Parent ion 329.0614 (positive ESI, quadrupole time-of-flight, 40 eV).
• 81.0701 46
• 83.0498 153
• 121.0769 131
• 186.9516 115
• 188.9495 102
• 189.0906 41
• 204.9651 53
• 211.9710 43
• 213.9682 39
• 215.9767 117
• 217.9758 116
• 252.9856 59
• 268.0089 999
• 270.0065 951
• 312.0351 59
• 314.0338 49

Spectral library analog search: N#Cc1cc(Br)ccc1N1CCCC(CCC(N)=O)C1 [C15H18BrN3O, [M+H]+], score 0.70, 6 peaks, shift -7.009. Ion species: [M+H]+. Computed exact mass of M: 328.0535. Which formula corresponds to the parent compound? C12H17BrN4O2. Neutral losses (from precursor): H3N (ammonia) to 312.0351. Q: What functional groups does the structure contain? amide; methoxy; piperidine; pyrimidine; aryl bromide. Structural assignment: COc1nc(N2CCC(CC(N)=O)CC2)ncc1Br.
